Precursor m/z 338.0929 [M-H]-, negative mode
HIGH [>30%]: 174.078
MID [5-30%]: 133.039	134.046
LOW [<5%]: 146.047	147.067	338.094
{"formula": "C16H14ClN7", "smiles": "Clc1ccc2[nH]c(CNc3ncnc4c3ncn4C3CC3)nc2c1", "instrument": "Bruker timsTOF Pro 2", "collision_energy": "40 eV", "ccs": "187.4"}
